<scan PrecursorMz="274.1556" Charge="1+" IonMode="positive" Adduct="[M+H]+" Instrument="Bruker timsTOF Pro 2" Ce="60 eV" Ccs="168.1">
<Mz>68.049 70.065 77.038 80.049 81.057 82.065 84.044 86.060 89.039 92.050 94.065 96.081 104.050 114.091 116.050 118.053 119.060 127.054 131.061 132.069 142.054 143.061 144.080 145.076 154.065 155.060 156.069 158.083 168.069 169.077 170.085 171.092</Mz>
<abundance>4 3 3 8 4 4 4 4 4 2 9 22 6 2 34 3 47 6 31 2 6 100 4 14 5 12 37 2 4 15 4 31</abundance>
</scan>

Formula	C15H19N3O2
Smiles	O=C(O)CCN1CCC(c2c[nH]c3ncccc23)CC1
